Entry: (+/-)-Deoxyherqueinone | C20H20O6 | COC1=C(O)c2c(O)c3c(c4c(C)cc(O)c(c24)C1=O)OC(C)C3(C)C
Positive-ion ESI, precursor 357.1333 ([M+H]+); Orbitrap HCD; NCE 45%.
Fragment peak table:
No.	Mass	rel_int	label
1	286.048	11	C15H10O6+
2	299.056	6	C16H11O6+
3	301.071	28	C16H13O6+
4	313.071	17	C17H13O6+
5	315.087	7	C17H15O6+
6	327.087	100	C18H15O6+
7	342.110	11	C19H18O6+
8	357.134	26	C20H21O6+
